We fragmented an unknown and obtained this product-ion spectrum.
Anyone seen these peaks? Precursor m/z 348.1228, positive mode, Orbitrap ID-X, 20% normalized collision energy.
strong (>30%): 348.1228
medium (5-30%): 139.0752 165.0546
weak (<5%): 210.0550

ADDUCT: [M+H]+
NEUTRAL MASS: 347.1158
PRECURSOR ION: C21H18NO4+
FRAGMENTS: 210.0550 C13H8NO2+, 165.0546 C9H9O3+, 139.0752 C8H11O2+
FORMULA: C21H17NO4
RDBE: 14
GROUPS: amide, methoxy, benzene ring, furan
SMILES: COc1cc(OC)cc(C(=O)Nc2ccc3c(c2)oc2ccccc23)c1
